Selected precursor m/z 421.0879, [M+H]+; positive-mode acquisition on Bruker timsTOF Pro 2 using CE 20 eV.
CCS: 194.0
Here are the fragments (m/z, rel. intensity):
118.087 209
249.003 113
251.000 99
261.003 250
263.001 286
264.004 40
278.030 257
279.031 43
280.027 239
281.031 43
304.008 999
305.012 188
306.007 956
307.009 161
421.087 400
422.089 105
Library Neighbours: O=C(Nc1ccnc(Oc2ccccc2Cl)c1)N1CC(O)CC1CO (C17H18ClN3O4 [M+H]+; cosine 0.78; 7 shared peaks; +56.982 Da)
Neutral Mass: 420.0797
Formula: C18H21BrN4O3
Fragments: 304.008 C13H11BrN3O+, 278.030 C12H13BrN3+, 261.003 C12H10BrN2+
Name: methyl 4-{[4-(4-bromophenyl)-1H,4H,5H,6H,7H-imidazo[4,5-c]pyridine-5-carbonyl]amino}butanoate
Smiles: c12nc[nH]c1CCN(C(=O)NCCCC(=O)OC)C2c1ccc(Br)cc1
